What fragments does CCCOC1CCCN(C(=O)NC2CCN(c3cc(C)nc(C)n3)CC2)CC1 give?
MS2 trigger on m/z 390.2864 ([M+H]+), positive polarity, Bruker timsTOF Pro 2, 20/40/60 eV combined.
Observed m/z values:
        mz  Rel. Int.
---------------------
   98.0972          2
  136.0876         10
  190.1344         15
  233.1406        100
  390.2882         53
Ion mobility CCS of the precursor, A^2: 206.5
